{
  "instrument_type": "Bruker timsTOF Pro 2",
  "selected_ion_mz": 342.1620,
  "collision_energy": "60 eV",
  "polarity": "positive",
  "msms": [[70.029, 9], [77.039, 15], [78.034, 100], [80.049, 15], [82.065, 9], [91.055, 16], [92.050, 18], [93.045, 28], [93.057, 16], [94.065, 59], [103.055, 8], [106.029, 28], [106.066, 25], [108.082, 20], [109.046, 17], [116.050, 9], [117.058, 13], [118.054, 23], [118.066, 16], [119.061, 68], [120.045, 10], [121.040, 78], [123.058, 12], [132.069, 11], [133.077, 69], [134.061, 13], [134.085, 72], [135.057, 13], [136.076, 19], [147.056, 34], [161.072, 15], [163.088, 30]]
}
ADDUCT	[M+H]+
FORMULA	C19H20FN3O2
SMILES	O=C(c1ccc(NC2CC2)nc1)N1CCOC(c2ccc(F)cc2)C1
